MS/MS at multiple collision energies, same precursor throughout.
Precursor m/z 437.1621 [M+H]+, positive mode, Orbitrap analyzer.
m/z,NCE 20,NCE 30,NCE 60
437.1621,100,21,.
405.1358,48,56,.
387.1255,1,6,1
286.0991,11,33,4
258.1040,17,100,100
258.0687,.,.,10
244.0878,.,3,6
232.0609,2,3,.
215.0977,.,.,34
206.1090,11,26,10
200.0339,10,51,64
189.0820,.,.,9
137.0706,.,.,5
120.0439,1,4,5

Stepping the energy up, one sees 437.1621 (C23H22FN4O4+) lose its lead to 258.1040 (C14H13FN3O+).
{"fragments": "405.1358 C22H18FN4O3+; 286.0991 C15H13FN3O2+; 258.1040 C14H13FN3O+; 215.0977 C13H12FN2+; 206.1090 C11H13FN3+; 200.0339 C11H6NO3+", "formula": "C23H21FN4O4", "smiles": "CCc1c(-c2ccc(F)cc2)nn2c1NC(=O)C2CC(=O)Nc1ccccc1C(=O)OC"}
